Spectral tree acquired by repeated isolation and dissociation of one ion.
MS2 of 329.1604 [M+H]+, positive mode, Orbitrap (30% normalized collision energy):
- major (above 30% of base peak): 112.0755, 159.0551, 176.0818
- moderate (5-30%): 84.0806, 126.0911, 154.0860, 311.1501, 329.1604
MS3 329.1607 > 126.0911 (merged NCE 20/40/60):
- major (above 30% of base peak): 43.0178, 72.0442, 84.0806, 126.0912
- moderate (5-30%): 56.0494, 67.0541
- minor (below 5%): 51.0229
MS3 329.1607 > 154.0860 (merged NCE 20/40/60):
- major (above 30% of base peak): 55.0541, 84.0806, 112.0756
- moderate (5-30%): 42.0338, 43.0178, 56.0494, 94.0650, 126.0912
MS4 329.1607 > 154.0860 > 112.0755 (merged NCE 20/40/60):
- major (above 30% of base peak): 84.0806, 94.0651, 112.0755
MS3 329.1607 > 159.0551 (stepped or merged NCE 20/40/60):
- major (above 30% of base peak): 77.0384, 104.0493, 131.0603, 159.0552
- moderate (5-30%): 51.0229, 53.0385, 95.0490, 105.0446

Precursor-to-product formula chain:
C17H21N4O3+ -(C10H9N3O2)-> C7H12NO+
C17H21N4O3+ -(C9H9N3O)-> C8H12NO2+ -(C2H2O)-> C6H10NO+
C17H21N4O3+ -(C8H14N2O2)-> C9H7N2O+
formula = C17H20N4O3
smiles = CC(=O)N1CCC(C(=O)NCc2nccnc2-c2ccco2)CC1
